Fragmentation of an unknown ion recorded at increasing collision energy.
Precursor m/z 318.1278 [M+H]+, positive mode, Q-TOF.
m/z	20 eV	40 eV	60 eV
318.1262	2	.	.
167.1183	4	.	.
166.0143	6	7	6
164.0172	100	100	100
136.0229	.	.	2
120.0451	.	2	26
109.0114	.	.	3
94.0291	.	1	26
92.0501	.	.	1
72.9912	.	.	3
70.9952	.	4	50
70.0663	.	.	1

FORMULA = C16H19N3O2S
SMILES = O=C(NC1CC1)C1CCCN1Cc1cnc(-c2ccco2)s1
